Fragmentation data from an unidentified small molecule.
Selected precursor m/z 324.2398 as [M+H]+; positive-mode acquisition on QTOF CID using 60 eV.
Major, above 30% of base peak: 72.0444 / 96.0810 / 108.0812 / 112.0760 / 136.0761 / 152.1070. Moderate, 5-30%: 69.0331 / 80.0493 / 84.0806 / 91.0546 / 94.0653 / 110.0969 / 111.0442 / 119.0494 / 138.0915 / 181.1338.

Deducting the [M+H]+ adduct from the precursor gives 324.2398 - 1.0073 = 323.2325 Da.
10 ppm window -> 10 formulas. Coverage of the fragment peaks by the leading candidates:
C16H29N5O2 +1.2 ppm, 100%
C13H30FN5O3 -2.3 ppm, 12%
C11H30ClN9 +3.9 ppm, 21%
C14H28F3N5 +8.8 ppm, 23%
C11H27F2N9 -10.0 ppm, 37%
Peak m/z 111.0442 is consistent with C6H7O2+, a subformula of C16H29N5O2 but not of C11H27F2N9.
Preferred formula C16H29N5O2 -- +1.2 ppm, RDBE 5, strongest fragment support.
How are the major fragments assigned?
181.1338 C10H17N2O+, loss of C6H13N3O
152.1070 C9H14NO+, loss of C7H16N4O
138.0915 C8H12NO+, loss of C8H18N4O
136.0761 C8H10NO+, loss of C8H20N4O
112.0760 C6H10NO+, loss of C10H20N4O
110.0969 C7H12N+, loss of C9H18N4O2
108.0812 C7H10N+, loss of C9H20N4O2
96.0810 C6H10N+, loss of C10H20N4O2
72.0444 C3H6NO+, loss of C13H24N4O
Substructure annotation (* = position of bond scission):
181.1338 *CN1CCCC(*)(CC(=O)N(C)C)C1
72.0444 *C(=O)N(C)C
Compound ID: 2-{3-hydroxy-1-[(5-methyl-4-propyl-4H-1,2,4-triazol-3-yl)methyl]piperidin-3-yl}-N,N-dimethylacetamide; molecular formula C16H29N5O2; SMILES CCCn1c(C)nnc1CN1CCCC(O)(CC(=O)N(C)C)C1
